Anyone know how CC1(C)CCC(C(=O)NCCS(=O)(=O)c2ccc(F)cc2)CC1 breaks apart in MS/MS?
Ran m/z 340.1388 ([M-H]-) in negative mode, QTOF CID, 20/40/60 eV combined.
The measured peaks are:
major, over 30%: 95.0304	158.9925
moderate, 5 to 30%: 173.0070	340.1407
minor, up to 5%: 63.9624	154.1232
CCS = 181.8
